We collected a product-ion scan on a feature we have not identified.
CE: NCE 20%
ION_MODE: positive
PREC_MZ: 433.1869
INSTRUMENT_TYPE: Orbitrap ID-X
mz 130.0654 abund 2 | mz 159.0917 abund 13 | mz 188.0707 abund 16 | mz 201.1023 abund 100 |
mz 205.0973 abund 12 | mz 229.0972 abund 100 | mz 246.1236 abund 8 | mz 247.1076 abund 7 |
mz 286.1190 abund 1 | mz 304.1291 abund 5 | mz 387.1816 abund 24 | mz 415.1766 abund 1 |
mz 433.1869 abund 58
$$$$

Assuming [M+H]+, subtracting the adduct gives 433.1869 - 1.0073 = 432.1796 Da for the neutral.
Accurate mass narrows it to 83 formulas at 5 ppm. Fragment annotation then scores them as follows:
C24H24N4O4 -0.3 ppm, 100%
C15H26FN8O4P -0.6 ppm, 100%
C14H22F2N10O4 +0.6 ppm, 100%
C19H25ClN8O2 +1.7 ppm, 98%
C19H27F3N4O2S -2.4 ppm, 100%
Equal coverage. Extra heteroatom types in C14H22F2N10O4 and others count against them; C24H24N4O4 stands (-0.3 ppm, RDBE 15).
Given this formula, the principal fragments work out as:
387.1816 C23H23N4O2+, loss of formic acid (or H2O + CO) (CH2O2)
246.1236 C13H16N3O2+, loss of C11H9NO2
229.0972 C13H13N2O2+, loss of C11H12N2O2
205.0973 C11H13N2O2+, loss of C13H12N2O2
201.1023 C12H13N2O+, loss of C12H12N2O3
188.0707 C11H10NO2+, loss of C13H15N3O2
159.0917 C10H11N2+, loss of C14H14N2O4; tryptophan immonium
Cleaved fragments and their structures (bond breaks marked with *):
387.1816 *C(Cc1c[nH]c2ccccc12)NC(=O)Cc1c(-c2ccc(OC)cc2)n[nH]c1C
246.1236 *NC(=O)Cc1c(-c2ccc(OC)cc2)n[nH]c1C
229.0972 *C(=O)Cc1c(-c2ccc(OC)cc2)n[nH]c1C
205.0973 *NC(Cc1c[nH]c2ccccc12)C(=O)O
Spectrum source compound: COc1ccc(-c2n[nH]c(C)c2CC(=O)NC(Cc2c[nH]c3ccccc23)C(=O)O)cc1, C24H24N4O4.
How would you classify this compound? Organic acids and derivatives / Carboxylic acids and derivatives
